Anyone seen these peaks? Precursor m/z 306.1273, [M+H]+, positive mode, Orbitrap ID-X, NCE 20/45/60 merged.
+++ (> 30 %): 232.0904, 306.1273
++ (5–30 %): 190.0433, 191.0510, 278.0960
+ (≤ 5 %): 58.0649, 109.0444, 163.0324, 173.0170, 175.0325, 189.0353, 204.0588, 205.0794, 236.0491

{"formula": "C15H19N3O2S", "name": "ethyl 4-(propylamino)-6,7-dihydro-5H-cyclopenta[4,5]thieno[2,3-d]pyrimidine-5-carboxylate", "smiles": "CCCNc1ncnc2sc3c(c12)C(C(=O)OCC)CC3"}
